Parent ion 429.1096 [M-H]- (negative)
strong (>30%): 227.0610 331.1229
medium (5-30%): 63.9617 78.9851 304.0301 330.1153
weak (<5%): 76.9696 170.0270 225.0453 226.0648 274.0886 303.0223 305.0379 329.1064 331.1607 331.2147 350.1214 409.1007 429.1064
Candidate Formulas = C17H18N8O4S (-0.7 ppm), C17H23F5N2OS2 (-0.7 ppm), C12H25Cl2N8O3P (+1.0 ppm), C22H20F2N2O3S (+1.4 ppm), C25H14N6O2 (-2.2 ppm); 133 CHNOPSFCl formulas within 5 ppm
Formula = C22H20F2N2O3S
Smiles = Cc1ccccc1CN(c1ccc(C(=O)Nc2ccc(F)cc2F)cc1)S(C)(=O)=O
Instrument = Orbitrap ID-X
Collision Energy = NCE 30%
